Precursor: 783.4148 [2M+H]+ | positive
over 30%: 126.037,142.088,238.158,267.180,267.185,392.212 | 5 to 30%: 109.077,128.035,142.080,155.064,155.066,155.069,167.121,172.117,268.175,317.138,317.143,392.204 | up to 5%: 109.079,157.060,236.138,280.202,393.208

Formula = C19H29N5O2S
Fragments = 155.064 C7H11N2S+, 126.037 C6H8NS+, 109.077 C6H9N2+
Groups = lactam; methoxy; secondary amine; pyrazole; thiazole
Smiles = O=C1CC(CNCc2sc(C)nc2C)C(c2cnn(C)c2C)N1CCOC
Instrument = Bruker timsTOF Pro 2
Collision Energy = 40 eV
Ccs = 282.4
